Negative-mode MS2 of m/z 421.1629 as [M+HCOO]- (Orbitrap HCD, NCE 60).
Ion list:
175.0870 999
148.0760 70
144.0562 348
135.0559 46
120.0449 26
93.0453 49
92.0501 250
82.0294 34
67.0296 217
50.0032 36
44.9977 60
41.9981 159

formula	C20H20N6O2
smiles	O=C(NCc1cccnc1-n1ccnc1)Nc1cccc(C(=O)NC2CC2)c1
